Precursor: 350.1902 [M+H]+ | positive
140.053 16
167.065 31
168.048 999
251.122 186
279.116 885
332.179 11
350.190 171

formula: C18H27N3O2S
precursor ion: C18H28N3O2S+
fragments: 279.116 C14H19N2O2S+; 251.122 C13H19N2OS+; 168.048 C8H10NOS+; 167.065 C8H11N2S+
rdbe: 7
smiles: Cc1nc(CCCC(=O)NC2(C(=O)NCC3CC3)CCCC2)cs1
name: N-(cyclopropylmethyl)-1-[4-(2-methyl-1,3-thiazol-4-yl)butanamido]cyclopentane-1-carboxamide
instrument: Bruker timsTOF Pro 2
collision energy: 20 eV
ccs: 185.2
